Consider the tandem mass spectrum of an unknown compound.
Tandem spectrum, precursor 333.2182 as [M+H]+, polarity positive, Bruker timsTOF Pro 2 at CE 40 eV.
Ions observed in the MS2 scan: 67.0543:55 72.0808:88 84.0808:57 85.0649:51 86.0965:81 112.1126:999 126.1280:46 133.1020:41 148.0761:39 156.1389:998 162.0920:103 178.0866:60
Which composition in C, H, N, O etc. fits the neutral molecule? C19H28N2O3
Structural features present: amide, secondary amine, benzene ring
Name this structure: N-(3,4-dihydro-2H-1-benzopyran-6-yl)-3-methyl-2-[(oxan-4-yl)amino]butanamide
Can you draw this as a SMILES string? CC(C)C(NC1CCOCC1)C(=O)Nc1ccc2c(c1)CCCO2
